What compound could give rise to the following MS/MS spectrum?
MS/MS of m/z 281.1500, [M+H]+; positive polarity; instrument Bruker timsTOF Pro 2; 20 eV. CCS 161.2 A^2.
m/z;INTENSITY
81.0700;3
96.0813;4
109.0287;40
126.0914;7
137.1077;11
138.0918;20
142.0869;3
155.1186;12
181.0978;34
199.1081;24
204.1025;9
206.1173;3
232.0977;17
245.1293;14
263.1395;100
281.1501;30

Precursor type [M+H]+; M(neutral) = 281.1500 - 1.0073 = 280.1427 Da.
Entry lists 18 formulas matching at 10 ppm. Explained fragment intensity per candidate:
C14H20N2O4 +1.5 ppm, 90%
C12H22F2N2OS +2.3 ppm, 66%
C9H21ClN6O2 +4.5 ppm, 55%
C8H21N6O3P +5.2 ppm, 81%
C12H17FN6O -7.4 ppm, 20%
Note: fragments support C14H20N2O4 best. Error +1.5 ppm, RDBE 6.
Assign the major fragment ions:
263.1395 C14H19N2O3+, loss of water (H2O)
245.1293 C14H17N2O2+, loss of two waters (H4O2)
232.0977 C13H14NO3+, loss of CH7NO
199.1081 C9H15N2O3+, loss of C5H6O
181.0978 C9H13N2O2+, loss of C5H8O2
155.1186 C8H15N2O+, loss of C6H6O3
138.0918 C8H12NO+, loss of C6H9NO3
137.1077 C8H13N2+, loss of C6H8O4
109.0287 C6H5O2+, loss of C8H16N2O2
Fragment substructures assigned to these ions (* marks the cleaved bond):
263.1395 *C1(CC(=O)NC)CCCN(C(=O)c2ccc(C)o2)C1
232.0977 *C(=O)CC1(*)CCCN(C(=O)c2ccc(C)o2)C1
199.1081 *C(=O)N1CCCC(O)(CC(=O)NC)C1
181.0978 *C(=O)N1CCCC(*)(CC(=O)NC)C1
The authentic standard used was 2-[3-hydroxy-1-(5-methylfuran-2-carbonyl)piperidin-3-yl]-N-methylacetamide, C14H20N2O4, SMILES CNC(=O)CC1(O)CCCN(C(=O)c2ccc(C)o2)C1.
